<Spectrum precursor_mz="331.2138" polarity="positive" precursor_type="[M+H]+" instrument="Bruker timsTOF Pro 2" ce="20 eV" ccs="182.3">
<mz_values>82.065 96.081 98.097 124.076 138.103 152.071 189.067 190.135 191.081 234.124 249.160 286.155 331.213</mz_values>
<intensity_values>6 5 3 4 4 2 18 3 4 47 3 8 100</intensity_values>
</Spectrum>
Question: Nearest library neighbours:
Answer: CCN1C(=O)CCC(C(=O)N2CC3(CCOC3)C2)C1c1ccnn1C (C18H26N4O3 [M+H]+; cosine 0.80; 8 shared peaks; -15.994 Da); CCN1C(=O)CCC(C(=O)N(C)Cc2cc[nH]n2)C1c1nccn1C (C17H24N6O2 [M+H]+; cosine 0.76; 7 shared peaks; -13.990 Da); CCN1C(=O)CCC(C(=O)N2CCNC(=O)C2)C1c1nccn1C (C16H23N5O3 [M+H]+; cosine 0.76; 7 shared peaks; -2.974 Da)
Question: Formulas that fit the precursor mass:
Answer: C18H26N4O2 (+2.9 ppm), C18H34OS2 (+4.3 ppm), C11H23FN10O (+7.5 ppm), C13H24F2N8 (-8.1 ppm), C23H26N2 (-9.3 ppm); 19 CHNOPSFCl formulas within 10 ppm
Question: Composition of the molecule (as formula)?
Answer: C18H26N4O2
Question: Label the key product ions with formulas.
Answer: 286.155 C16H20N3O2+, 234.124 C12H16N3O2+, 189.067 C10H9N2O2+
Question: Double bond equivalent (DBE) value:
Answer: 8
Question: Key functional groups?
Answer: amide, lactam, pyrazole
Question: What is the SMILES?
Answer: C(C)N1C(=O)CCC(C(=O)N2CC=C(C)CC2)C1c1ccnn1C
